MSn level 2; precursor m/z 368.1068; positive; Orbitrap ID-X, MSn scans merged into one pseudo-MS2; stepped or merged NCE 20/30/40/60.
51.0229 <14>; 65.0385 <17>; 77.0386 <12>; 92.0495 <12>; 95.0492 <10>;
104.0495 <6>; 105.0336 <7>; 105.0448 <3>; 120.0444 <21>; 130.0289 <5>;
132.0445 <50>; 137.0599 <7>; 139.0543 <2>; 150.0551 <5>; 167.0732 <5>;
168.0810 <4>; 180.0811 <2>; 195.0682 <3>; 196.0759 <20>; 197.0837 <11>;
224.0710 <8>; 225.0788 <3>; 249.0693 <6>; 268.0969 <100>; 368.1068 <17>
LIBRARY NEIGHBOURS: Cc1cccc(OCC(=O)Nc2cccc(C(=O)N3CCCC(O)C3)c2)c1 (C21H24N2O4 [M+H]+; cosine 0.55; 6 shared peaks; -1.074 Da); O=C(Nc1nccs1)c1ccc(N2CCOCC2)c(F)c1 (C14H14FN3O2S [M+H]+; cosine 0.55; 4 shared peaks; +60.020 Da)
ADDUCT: [M+H]+
NEUTRAL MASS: 367.0991
CANDIDATE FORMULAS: C19H17N3O3S (+1.3 ppm), C14H12F3N7O2 (-2.5 ppm), C24H14FNO2 (-3.6 ppm), C12H21ClF3NO6 (-3.9 ppm); 58 CHNOPSFCl formulas within 5 ppm
FORMULA: C19H17N3O3S
PRECURSOR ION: C19H18N3O3S+
FRAGMENTS: 268.0969 C16H14NO3+; 197.0837 C13H11NO+; 196.0759 C13H10NO+; 132.0445 C8H6NO+; 120.0444 C7H6NO+; 95.0492 C6H7O+; 92.0495 C6H6N+; 77.0386 C6H5+
DIAGNOSTIC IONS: 105.0336 = benzoyl; 77.0386 = phenyl
GROUPS: amide, methoxy, benzene ring, thiazole
NAME: 2-[(2,3-dimethoxybenzylidene)amino]-N-(1,3-thiazol-2-yl)benzamide
SMILES: COc1cccc(C=Nc2ccccc2C(=O)Nc2nccs2)c1OC
